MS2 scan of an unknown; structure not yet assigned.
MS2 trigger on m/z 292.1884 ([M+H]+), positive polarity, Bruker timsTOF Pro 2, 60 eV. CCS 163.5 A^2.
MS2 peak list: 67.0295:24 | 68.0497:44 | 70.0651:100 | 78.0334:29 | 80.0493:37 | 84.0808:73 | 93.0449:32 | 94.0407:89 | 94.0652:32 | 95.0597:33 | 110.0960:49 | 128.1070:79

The [M+H]+ assignment implies a neutral mass of 292.1884 - 1.0073 = 291.1811 Da.
Mass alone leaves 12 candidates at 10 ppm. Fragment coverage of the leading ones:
C13H21N7O +1.3 ppm, 100%
C10H22FN7O2 -2.7 ppm, 90%
C11H26N5O2P -4.4 ppm, 90%
Selected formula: C13H21N7O (error +1.3 ppm, RDBE 7).
Candidate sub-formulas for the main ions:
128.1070 C7H14NO+, loss of C6H8N6
110.0960 C7H12N+, loss of C6H10N6O
94.0652 C6H8N+, loss of C7H14N6O
84.0808 C5H10N+, loss of C8H12N6O
80.0493 C5H6N+, loss of C8H16N6O
78.0334 C5H4N+, loss of C8H18N6O
70.0651 C4H8N+, loss of C9H14N6O
68.0497 C4H6N+, loss of C9H16N6O
With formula C13H21N7O, the structure that explains the spectrum is CC1CN(CCCNc2ccc3nnnn3n2)CC(C)O1.
